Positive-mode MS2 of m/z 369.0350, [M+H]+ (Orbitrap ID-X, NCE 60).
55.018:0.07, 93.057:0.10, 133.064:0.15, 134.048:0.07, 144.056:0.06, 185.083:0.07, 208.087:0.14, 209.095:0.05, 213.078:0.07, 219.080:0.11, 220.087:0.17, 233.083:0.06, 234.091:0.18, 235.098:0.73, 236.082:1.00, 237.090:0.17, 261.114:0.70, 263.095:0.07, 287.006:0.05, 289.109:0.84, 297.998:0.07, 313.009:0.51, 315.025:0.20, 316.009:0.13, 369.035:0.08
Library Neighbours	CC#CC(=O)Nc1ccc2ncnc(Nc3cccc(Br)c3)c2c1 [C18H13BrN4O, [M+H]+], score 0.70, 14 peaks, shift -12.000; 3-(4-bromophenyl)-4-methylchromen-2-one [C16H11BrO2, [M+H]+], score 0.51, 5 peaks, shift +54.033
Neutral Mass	368.0273
Formula	C17H13BrN4O
Class	Diazanaphthalenes / Benzodiazines
Np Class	Alkaloids > Anthranilic acid alkaloids
Groups	amide; aniline nitrogen; benzene ring; pyrimidine; aryl bromide
Smiles	C=CC(=O)Nc1ccc2ncnc(Nc3cccc(Br)c3)c2c1
Reported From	Homo sapiens
